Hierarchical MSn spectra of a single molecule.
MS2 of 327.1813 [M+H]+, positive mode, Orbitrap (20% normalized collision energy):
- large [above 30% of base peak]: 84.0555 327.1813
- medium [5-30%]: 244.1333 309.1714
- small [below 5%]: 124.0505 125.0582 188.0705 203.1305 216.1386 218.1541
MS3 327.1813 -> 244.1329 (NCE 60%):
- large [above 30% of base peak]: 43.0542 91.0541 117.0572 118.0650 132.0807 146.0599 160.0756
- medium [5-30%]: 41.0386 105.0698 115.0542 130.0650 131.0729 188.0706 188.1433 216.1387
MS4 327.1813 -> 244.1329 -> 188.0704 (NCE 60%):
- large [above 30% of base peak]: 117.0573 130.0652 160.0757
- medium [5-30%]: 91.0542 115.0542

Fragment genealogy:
C18H23N4O2+ -(C3H5N3)-> C15H18NO2+ -(C4H8)-> C11H10NO2+
1. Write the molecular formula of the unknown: C18H22N4O2
2. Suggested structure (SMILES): CC(C)CCn1ccc2c(OCC(=O)Nc3ncc[nH]3)cccc21
